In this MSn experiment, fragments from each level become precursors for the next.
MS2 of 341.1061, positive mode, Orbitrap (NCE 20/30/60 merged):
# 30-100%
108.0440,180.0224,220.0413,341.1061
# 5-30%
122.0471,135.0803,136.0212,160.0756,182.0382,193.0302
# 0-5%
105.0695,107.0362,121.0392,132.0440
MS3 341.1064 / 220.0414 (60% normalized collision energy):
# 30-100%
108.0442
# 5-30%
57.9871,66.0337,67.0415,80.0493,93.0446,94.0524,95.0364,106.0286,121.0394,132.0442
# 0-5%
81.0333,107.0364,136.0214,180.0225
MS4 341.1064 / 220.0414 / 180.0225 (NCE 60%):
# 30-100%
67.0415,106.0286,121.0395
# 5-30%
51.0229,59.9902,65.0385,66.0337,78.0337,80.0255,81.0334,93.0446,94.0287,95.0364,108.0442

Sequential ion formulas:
C17H17N4O2S+, minus C8H9O gives C9H8N4OS+, minus C2H2N gives C7H6N3OS+
1. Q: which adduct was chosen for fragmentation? [M+H]+
2. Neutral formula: C17H16N4O2S
3. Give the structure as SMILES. Cc1ccc(OCc2nn3c(-c4ccoc4C)nnc3s2)cc1C
